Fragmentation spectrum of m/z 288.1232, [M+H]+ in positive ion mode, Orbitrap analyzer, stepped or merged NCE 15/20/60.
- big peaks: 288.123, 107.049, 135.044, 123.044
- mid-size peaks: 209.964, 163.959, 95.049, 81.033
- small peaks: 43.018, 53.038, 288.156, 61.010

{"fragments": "135.044 C8H7O2+, 123.044 C7H7O2+, 107.049 C7H7O+, 95.049 C6H7O+, 81.033 C5H5O+", "formula": "C16H17NO4", "rdbe": "9", "smiles": "Cc1cc(C(=O)N(C)Cc2ccc(C(=O)O)cc2)c(C)o1"}
